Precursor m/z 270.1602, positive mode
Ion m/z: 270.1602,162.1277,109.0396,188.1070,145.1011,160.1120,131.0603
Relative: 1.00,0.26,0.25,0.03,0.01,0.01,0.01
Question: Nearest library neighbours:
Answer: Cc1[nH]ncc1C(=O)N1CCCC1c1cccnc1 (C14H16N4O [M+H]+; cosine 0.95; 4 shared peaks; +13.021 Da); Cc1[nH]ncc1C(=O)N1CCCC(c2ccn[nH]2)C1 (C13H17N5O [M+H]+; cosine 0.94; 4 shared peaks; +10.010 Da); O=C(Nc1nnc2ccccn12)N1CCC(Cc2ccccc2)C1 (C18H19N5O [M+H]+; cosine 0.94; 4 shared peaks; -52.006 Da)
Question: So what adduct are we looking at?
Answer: [M+H]+
Question: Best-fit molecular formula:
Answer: C16H19N3O
Question: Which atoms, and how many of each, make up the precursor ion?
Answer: C16H20N3O+
Question: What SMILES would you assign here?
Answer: C1CN(C(=O)c2cn[nH]c2C)CCC1c1ccccc1
Question: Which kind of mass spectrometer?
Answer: Orbitrap ID-X
Question: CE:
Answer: 20% (normalized)
